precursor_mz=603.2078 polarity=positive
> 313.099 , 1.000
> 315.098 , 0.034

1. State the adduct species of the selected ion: [2M+Na]+
2. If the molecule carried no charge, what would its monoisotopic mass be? 290.1089
3. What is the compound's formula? C15H18N2O2S
4. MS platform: Bruker timsTOF Pro 2
5. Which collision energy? 20 eV
6. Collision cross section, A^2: 241.1
